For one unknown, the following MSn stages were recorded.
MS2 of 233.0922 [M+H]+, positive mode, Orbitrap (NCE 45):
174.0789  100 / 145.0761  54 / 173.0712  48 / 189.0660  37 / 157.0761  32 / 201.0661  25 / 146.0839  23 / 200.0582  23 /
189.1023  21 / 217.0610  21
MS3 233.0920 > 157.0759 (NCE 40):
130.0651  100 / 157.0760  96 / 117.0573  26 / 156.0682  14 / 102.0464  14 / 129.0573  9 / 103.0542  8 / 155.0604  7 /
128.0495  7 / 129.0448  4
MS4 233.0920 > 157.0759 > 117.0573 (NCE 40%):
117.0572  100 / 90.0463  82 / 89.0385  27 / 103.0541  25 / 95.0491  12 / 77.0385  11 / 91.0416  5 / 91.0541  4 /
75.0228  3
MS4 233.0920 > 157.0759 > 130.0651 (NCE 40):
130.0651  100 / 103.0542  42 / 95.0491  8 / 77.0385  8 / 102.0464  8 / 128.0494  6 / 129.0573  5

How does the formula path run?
C12H13N2O3+ -(C2H4O3)-> C10H9N2+ -(C2H2N)-> C8H7N+
C12H13N2O3+ -(C2H4O3)-> C10H9N2+ -(CHN)-> C9H8N+
- Formula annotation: C12H12N2O3
- Structure, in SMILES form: COc1ccccc1-n1ncc(C(=O)O)c1C
